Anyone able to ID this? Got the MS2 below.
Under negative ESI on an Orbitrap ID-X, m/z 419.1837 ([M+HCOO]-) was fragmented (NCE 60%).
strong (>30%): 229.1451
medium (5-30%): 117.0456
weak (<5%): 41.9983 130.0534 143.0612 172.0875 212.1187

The [M+HCOO]- assignment implies a neutral mass of 419.1837 - 44.9982 = 374.1855 Da.
39 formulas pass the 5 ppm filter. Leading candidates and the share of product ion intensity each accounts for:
C21H22N6O 0.0 ppm, 100%
C13H26N8O3S +1.7 ppm, 100%
C18H23FN6O2 -3.1 ppm, 100%
C16H22F4N6 +3.4 ppm, 100%
C21H22N6O and C16H22F4N6 explain the fragments about equally well. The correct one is C21H22N6O (0.0 ppm, RDBE 14).
Going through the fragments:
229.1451 C13H17N4-, loss of C9H6N2O3
212.1187 C13H14N3-, loss of C9H9N3O3
117.0456 C7H5N2-, loss of C15H18N4O3
41.9983 CNO-, loss of C21H23N5O2; cyanate
The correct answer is Glasdegib, C21H22N6O, SMILES CN1CCC(NC(=O)Nc2ccc(C#N)cc2)CC1c1nc2ccccc2[nH]1.
What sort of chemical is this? Benzenoids > Benzene and substituted derivatives > N-phenylureas
